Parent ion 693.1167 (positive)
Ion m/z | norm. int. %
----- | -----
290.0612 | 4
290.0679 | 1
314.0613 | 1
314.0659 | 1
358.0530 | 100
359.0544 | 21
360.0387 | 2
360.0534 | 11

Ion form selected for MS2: [2M+Na]+
Identify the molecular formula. C13H15F2NO5S
MS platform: Bruker timsTOF Pro 2
Which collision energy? 40 eV
Collision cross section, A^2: 247.5
